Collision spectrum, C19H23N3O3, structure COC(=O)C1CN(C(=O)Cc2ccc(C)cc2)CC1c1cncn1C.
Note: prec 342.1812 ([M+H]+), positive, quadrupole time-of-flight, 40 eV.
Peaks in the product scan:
strong (>30%): 210.124 [C10H16N3O2+] 167.082 [C8H11N2O2+] 105.071 [C8H9+] 181.098 [C9H13N2O2+] 342.182 [C19H24N3O3+]
medium (5-30%): 109.077 [C6H9N2+] 178.099 [C9H12N3O+] 149.072 [C8H9N2O+] 121.077 [C7H9N2+] 95.062 [C5H7N2+] 256.145 [C15H18N3O+]
weak (<5%): 193.098 [C10H13N2O2+]
CCS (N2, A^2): 180.1
